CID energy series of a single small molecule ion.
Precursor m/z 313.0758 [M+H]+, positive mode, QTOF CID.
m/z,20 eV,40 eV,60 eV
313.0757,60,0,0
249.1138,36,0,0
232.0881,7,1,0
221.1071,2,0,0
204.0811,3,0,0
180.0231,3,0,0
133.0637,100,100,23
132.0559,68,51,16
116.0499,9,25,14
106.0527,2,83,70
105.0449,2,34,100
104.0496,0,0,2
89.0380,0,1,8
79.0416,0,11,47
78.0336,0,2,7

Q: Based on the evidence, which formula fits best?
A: C15H12N4O2S
Q: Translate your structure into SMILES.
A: N#Cc1ccccc1CS(=O)(=O)Nc1ccc2[nH]ncc2c1
